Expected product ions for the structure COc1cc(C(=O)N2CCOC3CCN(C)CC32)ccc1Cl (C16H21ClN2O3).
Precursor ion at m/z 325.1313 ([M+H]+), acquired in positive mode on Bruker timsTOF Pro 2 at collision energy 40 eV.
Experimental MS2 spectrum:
- s [> 30 %]: 169.006 [C8H6ClO2+]
- m [5–30 %]: 96.081 [C6H10N+] 141.011 [C7H6ClO+] 212.049
- w [≤ 5 %]: 77.039 [C6H5+] 111.001 [C6H4Cl+] 125.987 [C6H3ClO+]
CCS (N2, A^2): 182.0
